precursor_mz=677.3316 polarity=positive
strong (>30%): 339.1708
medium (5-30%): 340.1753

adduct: [2M+H]+
neutral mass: 338.1630
formula: C20H22N2O3
instrument: Bruker timsTOF Pro 2
collision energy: 20 eV
ccs: 262.8
